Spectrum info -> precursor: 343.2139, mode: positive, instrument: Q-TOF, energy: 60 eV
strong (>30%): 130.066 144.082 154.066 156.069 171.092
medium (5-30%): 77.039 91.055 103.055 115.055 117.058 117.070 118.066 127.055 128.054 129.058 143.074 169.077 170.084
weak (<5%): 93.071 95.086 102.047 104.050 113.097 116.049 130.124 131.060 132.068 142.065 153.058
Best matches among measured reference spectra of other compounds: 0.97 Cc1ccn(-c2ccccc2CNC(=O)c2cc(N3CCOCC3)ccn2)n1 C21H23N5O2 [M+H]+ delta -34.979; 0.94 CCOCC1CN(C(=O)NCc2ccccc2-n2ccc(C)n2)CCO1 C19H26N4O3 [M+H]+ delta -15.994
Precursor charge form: [M+H]+
Candidate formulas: C17H31N2O3P (-1.8 ppm), C10H28FN8O2P (+2.7 ppm), C19H26N4O2 (+3.1 ppm), C19H34OS2 (+4.4 ppm), C9H30N10S2 (-8.8 ppm); 32 CHNOPSFCl formulas within 10 ppm
Candidate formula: C19H26N4O2
Any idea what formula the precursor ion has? C19H27N4O2+
Characteristic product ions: 91.055 = benzyl/tropylium, 77.039 = phenyl
Structural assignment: C(=O)(NCCC1CCCCO1)NCc1ccccc1-n1ccc(C)n1
